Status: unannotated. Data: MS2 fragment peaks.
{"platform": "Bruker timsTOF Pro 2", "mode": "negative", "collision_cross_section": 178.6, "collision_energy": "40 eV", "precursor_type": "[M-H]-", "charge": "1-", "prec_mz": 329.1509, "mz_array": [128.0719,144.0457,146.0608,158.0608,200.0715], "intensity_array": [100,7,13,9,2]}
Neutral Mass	330.1580
Precursor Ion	C18H21N2O4-
Fragments	158.0608 C10H8NO-; 146.0608 C9H8NO-; 144.0457 C9H6NO-; 128.0719 C6H10NO2-
Formula	C18H22N2O4
Rdbe	9
Groups	carboxylic acid, amide, lactam, benzene ring, piperidine
Smiles	O=C1Nc2ccccc2CC1CCC(=O)N1CCCCC1C(=O)O
